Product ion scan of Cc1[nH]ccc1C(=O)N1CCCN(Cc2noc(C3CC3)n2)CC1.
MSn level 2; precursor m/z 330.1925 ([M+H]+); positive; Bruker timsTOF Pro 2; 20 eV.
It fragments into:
No.,M/Z,Height [%],label
1,108.0448,39,C6H6NO+
2,113.1078,26,C6H13N2+
3,165.1027,2,C9H13N2O+
4,220.1450,13,C12H18N3O+
5,223.1560,100,C11H19N4O+
6,330.1930,15,C17H24N5O2+
